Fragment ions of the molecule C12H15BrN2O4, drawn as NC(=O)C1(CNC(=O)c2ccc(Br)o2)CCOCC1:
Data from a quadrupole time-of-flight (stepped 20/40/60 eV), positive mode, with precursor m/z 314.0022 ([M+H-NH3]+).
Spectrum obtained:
        mz Relative %        ion
================================
   69.0704          5      C5H9+
   77.0382          5      C6H5+
   79.0544          7      C6H7+
   97.0650         94     C6H9O+
  116.9341         19    C3H2Br+
  124.0766          5   C7H10NO+
  148.0760          5
  172.9238        100  C5H2BrO2+
  176.0711         12 C10H10NO2+
  188.0710          7 C11H10NO2+
  189.9505         10 C5H5BrNO2+
  255.9967         29 C10H11BrNO2+
  267.9963          7 C11H11BrNO2+
  286.0077         33 C11H13BrNO3+
  314.0016         17 C12H13BrNO4+
